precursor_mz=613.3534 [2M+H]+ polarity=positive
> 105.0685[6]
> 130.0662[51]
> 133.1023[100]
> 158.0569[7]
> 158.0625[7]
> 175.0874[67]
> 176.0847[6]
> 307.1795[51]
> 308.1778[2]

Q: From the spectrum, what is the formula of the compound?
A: C20H22N2O
Q: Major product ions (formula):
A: 175.0874 C10H11N2O+; 158.0625 C10H8NO+; 133.1023 C10H13+; 130.0662 C9H8N+
Q: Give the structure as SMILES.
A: CCC(NC(=O)Cc1c[nH]c2ccccc12)c1ccc(C)cc1
Q: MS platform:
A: Bruker timsTOF Pro 2
Q: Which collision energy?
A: 40 eV
Q: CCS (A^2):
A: 244.4
